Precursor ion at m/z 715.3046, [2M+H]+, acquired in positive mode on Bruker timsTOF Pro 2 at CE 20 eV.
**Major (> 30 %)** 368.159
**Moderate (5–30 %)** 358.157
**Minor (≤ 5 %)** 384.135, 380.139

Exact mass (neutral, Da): 357.1489. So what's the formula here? C19H20FN3O3. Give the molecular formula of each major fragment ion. 358.157 C19H21FN3O3+.
